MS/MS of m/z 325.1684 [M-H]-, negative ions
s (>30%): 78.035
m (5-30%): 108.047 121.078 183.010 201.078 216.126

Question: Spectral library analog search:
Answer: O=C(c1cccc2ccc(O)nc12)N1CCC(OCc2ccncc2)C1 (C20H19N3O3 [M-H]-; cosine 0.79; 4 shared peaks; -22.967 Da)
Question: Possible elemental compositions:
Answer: C15H23FN4O3 (+0.8 ppm), C11H22N10S (+2.2 ppm), C10H27ClN8S (-3.4 ppm), C18H22N4O2 (+4.3 ppm); 31 CHNOPSFCl formulas within 10 ppm
Question: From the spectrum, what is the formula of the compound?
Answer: C18H22N4O2
Question: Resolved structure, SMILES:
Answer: c1cc(COC2CCN(C(=O)c3[nH]nc4c3CCCC4)C2)ccn1
Question: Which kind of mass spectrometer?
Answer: Bruker timsTOF Pro 2
Question: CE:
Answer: 60 eV
Question: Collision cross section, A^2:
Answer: 182.1
